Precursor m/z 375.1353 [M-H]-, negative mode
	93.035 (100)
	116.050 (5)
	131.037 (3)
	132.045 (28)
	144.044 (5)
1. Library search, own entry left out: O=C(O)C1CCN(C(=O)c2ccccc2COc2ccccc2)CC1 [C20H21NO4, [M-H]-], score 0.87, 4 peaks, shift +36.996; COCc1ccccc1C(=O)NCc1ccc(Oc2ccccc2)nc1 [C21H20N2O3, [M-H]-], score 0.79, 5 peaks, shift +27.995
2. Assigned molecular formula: C22H20N2O4
3. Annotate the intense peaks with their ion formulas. 144.044 C9H6NO-; 132.045 C8H6NO-; 116.050 C8H6N-; 93.035 C6H5O-
4. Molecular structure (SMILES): c1cccc2c1CC(=O)N2CCNC(=O)c1occc1COc1ccccc1
5. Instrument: Bruker timsTOF Pro 2
6. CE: 60 eV
7. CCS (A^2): 191.9
